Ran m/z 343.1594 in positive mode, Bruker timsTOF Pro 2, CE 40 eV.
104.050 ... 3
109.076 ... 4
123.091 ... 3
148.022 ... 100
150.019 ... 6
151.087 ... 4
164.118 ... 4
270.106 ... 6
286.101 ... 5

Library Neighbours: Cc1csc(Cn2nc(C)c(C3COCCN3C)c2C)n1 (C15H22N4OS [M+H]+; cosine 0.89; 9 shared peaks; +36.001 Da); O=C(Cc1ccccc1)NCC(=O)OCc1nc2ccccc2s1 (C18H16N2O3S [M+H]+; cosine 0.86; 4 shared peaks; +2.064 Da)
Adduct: [M+H]+
Neutral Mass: 342.1514
Formula: C18H22N4OS
Fragments: 286.101 C15H16N3OS+, 270.106 C15H16N3S+, 164.118 C9H14N3+, 148.022 C8H6NS+, 109.076 C6H9N2+
Groups: tertiary amine; benzene ring; morpholine; pyrazole; thiazole
Smiles: Cc1nn(Cc2nc3ccccc3s2)c(C)c1C1COCCN1C
